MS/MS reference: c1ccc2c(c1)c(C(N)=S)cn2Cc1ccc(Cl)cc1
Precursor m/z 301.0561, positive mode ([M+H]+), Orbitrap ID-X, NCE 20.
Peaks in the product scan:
+++ 30-100%: 125.0151 [C7H6Cl+] / 242.0730 [C15H13ClN+] / 284.0295 [C16H11ClNS+] / 301.0559 [C16H14ClN2S+]
